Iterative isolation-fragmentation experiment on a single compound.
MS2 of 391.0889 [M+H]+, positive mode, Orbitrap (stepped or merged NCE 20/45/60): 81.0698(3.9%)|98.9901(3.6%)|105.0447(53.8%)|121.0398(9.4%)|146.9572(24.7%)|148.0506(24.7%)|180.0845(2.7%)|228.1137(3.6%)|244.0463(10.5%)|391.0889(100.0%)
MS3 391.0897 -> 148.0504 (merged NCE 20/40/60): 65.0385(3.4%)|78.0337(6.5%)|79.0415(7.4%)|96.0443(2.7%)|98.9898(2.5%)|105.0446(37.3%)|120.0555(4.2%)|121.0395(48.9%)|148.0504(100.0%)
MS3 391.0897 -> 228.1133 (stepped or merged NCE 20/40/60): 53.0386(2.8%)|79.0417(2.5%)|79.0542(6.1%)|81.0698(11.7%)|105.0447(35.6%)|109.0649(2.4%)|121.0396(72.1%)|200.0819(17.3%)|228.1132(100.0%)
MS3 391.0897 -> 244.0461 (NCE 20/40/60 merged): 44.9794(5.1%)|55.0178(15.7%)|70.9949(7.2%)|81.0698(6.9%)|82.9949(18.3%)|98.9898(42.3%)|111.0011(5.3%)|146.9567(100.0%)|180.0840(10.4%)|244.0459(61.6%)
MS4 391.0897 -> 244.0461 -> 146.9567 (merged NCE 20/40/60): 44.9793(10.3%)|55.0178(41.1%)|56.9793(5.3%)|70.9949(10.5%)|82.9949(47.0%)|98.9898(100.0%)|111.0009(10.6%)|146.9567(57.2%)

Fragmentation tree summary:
C17H19N4O3S2+ -(C10H13NO2S2)-> C7H6N3O+
C17H19N4O3S2+ -(C4H5NO2S2)-> C13H14N3O+
C17H19N4O3S2+ -(C7H5N3O)-> C10H14NO2S2+ -(C6H11N)-> C4H3O2S2+
Question: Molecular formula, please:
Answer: C17H18N4O3S2
Question: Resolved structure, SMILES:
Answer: c1ccncc1-c1noc(C2(NS(=O)(=O)c3cccs3)CCCCC2)n1
